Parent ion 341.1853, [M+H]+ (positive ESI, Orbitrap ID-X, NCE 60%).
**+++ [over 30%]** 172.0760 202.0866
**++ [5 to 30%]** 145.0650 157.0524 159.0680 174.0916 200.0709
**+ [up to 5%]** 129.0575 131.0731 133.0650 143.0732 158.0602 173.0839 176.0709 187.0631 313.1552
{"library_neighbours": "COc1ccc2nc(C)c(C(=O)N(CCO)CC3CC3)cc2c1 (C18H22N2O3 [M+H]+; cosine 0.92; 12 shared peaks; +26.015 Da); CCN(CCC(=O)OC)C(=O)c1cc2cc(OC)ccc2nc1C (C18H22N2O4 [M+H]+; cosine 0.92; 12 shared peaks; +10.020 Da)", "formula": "C20H24N2O3", "rdbe": "10", "smiles": "COc1ccc2nc(C)c(C(=O)N3CCOCC4(CCC4)C3)cc2c1"}
